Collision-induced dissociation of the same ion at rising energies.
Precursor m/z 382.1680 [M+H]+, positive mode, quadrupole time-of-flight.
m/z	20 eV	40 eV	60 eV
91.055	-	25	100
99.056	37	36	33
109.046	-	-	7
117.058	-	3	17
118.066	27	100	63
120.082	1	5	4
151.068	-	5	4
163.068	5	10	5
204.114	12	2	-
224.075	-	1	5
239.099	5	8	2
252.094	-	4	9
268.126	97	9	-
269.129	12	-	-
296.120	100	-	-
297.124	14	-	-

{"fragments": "296.120 C17H15FN3O+; 268.126 C16H15FN3+; 163.068 C9H8FN2+; 99.056 C4H7N2O+", "formula": "C20H20FN5O2", "smiles": "Cc1cc(-c2noc(CNc3ccccc3CN3CCNC3=O)n2)ccc1F"}
